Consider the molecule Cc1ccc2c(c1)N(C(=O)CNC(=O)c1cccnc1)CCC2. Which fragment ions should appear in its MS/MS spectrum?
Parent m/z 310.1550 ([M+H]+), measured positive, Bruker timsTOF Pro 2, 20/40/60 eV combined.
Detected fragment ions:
# M/Z	Relative intensity
78.0352	0.07
79.0427	0.08
80.0507	0.06
106.0297	0.18
107.0615	0.10
108.0453	0.07
117.0456	0.06
120.0817	0.17
135.0560	1.00
148.1133	0.59
163.0509	0.18
310.1561	0.10
Collision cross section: 188.3
